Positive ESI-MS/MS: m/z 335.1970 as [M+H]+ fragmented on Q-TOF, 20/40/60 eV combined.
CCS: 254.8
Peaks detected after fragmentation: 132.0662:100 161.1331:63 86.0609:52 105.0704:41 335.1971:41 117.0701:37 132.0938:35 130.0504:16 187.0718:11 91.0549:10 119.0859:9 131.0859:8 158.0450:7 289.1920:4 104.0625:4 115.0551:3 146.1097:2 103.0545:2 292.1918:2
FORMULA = C18H26N2O4
SMILES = c1(C(C)(C)CC)ccc(CNC(=O)N2CCOC(C(=O)O)C2)cc1
